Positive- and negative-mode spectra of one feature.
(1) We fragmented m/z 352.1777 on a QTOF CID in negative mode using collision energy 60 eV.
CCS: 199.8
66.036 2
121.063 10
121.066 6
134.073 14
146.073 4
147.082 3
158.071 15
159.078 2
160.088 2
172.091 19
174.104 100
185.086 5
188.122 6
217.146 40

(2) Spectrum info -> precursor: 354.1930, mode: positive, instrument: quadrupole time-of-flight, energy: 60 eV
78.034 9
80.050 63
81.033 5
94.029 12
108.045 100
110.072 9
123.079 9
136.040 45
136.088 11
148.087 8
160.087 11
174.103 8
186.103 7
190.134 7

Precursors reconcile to 353.1850 from 352.1777 as [M-H]-; 353.1857 from 354.1930 as [M+H]+.
1. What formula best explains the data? C19H23N5O2
2. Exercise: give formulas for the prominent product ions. from the [M+H]+ precursor, 136.088 C7H10N3+; 136.040 C7H6NO2+; 108.045 C6H6NO+; 94.029 C5H4NO+; 80.050 C5H6N+
3. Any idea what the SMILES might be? O=C(c1ncoc1C1CC1)N1CC(c2nc(C3CC3)n[nH]2)C(C2CC2)C1
